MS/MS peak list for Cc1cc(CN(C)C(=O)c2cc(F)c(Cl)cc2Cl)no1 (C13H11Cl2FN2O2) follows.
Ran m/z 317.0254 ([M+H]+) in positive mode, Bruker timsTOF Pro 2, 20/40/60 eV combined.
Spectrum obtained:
127.9826 | 0.067 C6H2ClF+
142.9452 | 0.052 C6HCl2+
162.9517 | 0.320 C6H2Cl2F+
190.9474 | 1.000 C7H2Cl2FO+
317.0252 | 0.045 C13H12Cl2FN2O2+
Ion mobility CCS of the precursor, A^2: 164.5
